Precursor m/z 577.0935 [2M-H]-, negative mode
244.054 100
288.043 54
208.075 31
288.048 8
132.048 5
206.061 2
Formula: C15H12ClNO3
Fragments: 288.043 C15H11ClNO3-, 244.054 C14H11ClNO-
Smiles: O=C(O)Cc1cccc(NC(=O)c2ccccc2Cl)c1
Instrument: Bruker timsTOF Pro 2
Collision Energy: stepped 20/40/60 eV
Ccs: 223.6
